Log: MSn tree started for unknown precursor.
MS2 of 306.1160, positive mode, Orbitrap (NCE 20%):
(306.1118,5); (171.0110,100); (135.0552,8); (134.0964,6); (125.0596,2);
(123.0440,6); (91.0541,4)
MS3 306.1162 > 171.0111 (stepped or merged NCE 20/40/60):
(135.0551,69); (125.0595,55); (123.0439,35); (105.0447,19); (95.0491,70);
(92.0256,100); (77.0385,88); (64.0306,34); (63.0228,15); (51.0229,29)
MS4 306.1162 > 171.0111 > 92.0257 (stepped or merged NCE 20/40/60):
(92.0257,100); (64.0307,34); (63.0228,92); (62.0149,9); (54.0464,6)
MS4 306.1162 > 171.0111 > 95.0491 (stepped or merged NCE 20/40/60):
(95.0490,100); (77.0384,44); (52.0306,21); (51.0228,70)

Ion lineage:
C16H20NO3S+ -(C9H13N)-> C7H7O3S+ -(CH3O2S)-> C6H4O+
C16H20NO3S+ -(C9H13N)-> C7H7O3S+ -(CO2S)-> C6H7O+
Identify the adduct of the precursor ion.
[M+H]+
Which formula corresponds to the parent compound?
C16H19NO3S
Structure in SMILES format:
O(C)c1ccc(S(=O)(=O)NCCCc2ccccc2)cc1
